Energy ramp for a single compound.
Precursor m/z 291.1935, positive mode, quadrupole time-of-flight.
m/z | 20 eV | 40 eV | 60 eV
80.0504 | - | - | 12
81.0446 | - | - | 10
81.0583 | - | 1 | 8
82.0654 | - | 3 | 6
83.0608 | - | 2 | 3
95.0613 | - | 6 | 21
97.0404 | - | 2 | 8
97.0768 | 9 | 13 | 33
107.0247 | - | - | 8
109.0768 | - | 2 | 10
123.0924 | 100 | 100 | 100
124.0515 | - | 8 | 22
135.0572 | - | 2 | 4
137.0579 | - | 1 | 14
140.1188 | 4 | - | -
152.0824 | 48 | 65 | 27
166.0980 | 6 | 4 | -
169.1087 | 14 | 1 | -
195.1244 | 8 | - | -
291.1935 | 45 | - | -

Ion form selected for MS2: [M+H]+
Identify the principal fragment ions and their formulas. 169.1087 C7H13N4O+; 152.0824 C7H10N3O+; 124.0515 C5H6N3O+; 123.0924 C7H11N2+; 109.0768 C6H9N2+; 97.0768 C5H9N2+; 95.0613 C5H7N2+; 80.0504 C5H6N+
Provide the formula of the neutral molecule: C14H22N6O
Output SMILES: CCc1nn(C)cc1NC(=O)NC(C)c1cnn(C)c1C
